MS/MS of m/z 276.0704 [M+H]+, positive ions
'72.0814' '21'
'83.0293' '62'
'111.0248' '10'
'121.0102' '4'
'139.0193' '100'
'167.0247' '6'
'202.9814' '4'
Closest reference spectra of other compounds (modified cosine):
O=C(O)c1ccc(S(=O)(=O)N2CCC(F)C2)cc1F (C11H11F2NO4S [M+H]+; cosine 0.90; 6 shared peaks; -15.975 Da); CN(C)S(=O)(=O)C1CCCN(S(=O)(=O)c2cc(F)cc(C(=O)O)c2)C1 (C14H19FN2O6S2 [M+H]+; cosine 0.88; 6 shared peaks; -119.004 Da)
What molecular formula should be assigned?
C11H14FNO4S
What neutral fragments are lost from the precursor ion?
C4H11N (diethylamine) to 202.9814
Any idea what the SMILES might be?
CCN(CC)S(=O)(=O)c1ccc(F)c(C(=O)O)c1
Instrument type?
Bruker timsTOF Pro 2
Energy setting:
40 eV
CCS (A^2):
155.5
